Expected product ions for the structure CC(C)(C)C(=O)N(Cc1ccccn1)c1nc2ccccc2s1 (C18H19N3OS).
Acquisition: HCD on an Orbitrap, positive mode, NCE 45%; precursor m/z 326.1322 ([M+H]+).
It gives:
mz,intensity
326.1326,23
308.1224,16
252.0592,41
242.0750,18
241.0670,86
240.0593,14
226.0563,4
225.0484,81
208.0874,3
191.1179,6
173.1069,4
136.0215,25
135.0553,6
133.0757,6
107.0603,8
93.0571,63
92.0493,36
91.0538,8
80.0492,5
57.0697,100
